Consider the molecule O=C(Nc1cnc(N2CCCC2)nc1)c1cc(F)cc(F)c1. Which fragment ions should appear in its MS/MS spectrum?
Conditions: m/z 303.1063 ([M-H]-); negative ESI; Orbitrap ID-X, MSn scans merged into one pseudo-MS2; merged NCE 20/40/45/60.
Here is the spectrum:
INTENSE	73.0083, 93.0145, 113.0206, 189.0779, 303.1061
MODERATE	67.0301, 72.0005, 161.0467
